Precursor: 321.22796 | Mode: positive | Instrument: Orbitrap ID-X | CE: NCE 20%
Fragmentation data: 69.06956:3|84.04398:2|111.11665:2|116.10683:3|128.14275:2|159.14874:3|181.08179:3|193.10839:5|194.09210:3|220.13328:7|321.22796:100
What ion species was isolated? [M+H]+
Which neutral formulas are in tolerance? C17H36OS2 (-0.2 ppm), C12H29ClN8 (+1.0 ppm), C17H28N4O2 (-1.7 ppm); 6 CHNOPSFCl formulas within 5 ppm
What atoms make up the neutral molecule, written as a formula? C17H28N4O2
Double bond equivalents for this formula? 6
Compound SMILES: O=C(Cc1nc(C2CCOCC2)n[nH]1)NCCCC1CCCC1
